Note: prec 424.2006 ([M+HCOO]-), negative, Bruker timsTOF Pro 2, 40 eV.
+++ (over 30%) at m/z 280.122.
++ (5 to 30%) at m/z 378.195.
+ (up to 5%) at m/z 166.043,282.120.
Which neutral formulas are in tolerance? C20H30ClN3O2 (-0.7 ppm), C16H28F3N5S (+1.7 ppm), C18H34FNO2S2 (+2.4 ppm), C18H29N5O2S (-4.7 ppm); 43 CHNOPSFCl formulas within 10 ppm
Empirical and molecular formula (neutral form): C20H30ClN3O2
Which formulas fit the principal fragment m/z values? 378.195 C20H29ClN3O2-, 280.122 C14H19ClN3O-
RDBE: 7
In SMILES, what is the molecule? CC(C)CCC(=O)NCC(=O)NC1CCN(Cc2ccc(Cl)cc2)CC1
Structure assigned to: N-[({1-[(4-chlorophenyl)methyl]piperidin-4-yl}carbamoyl)methyl]-4-methylpentanamide
